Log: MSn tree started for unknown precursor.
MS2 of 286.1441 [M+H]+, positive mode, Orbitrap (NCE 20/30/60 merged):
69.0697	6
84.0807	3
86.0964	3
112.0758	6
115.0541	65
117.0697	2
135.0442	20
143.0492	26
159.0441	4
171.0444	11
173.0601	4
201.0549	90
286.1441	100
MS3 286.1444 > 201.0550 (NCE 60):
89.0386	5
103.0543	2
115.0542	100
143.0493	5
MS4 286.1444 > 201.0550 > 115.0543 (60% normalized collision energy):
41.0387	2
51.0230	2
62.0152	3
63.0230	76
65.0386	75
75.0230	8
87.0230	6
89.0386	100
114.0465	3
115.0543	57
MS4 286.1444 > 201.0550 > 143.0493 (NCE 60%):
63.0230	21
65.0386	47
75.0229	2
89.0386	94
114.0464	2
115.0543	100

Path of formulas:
C17H20NO3+ -(C5H11N)-> C12H9O3+ -(C3H2O3)-> C9H7+
C17H20NO3+ -(C5H11N)-> C12H9O3+ -(C2H2O2)-> C10H7O+
Best-fit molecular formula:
C17H19NO3
What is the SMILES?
O=C(C=CC=Cc1ccc2c(c1)OCO2)N1CCCCC1
Known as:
piperine
